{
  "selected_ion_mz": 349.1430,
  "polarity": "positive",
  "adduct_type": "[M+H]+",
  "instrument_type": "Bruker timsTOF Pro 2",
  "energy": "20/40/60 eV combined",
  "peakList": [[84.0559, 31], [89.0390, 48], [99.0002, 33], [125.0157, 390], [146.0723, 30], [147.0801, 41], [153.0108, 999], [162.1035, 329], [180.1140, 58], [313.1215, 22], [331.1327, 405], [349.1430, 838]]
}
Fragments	331.1327 C17H20ClN4O+; 153.0108 C8H6ClO+; 125.0157 C7H6Cl+
Diagnostic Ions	125.0157 = chlorobenzyl
Formula	C17H21ClN4O2
Groups	amide, alcohol, benzene ring, aryl chloride
Smiles	c1(C2CC(O)C(CNC(=O)c3cccc(C)c3Cl)C2)nncn1C
